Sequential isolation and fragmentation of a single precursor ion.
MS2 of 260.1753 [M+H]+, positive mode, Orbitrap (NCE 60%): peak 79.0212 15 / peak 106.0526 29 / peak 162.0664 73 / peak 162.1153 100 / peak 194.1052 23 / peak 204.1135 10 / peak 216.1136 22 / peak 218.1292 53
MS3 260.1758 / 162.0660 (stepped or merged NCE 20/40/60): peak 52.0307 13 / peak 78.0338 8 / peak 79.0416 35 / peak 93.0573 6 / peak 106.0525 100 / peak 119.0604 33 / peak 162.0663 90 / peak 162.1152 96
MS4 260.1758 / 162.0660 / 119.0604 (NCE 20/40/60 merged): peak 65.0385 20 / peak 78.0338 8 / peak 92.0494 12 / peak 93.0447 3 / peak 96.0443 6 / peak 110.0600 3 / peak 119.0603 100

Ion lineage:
C15H22N3O+, minus C7H14 gives C8H8N3O+, minus CHNO gives C7H7N2+
Question: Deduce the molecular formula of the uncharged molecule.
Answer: C15H21N3O
Question: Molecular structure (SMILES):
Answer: C1CN(c2cc(C(=O)N3CC(C)C3)ccn2)CC1C
